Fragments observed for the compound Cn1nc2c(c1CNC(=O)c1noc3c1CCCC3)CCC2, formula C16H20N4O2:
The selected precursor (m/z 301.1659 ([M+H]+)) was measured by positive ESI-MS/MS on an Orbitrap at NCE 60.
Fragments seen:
{135.0915 = 100 / 123.0915 = 21 / 178.0975 = 16 / 94.0649 = 6 / 136.0993 = 4 / 150.0661 = 4 / 95.0602 = 3 / 106.0650 = 2}
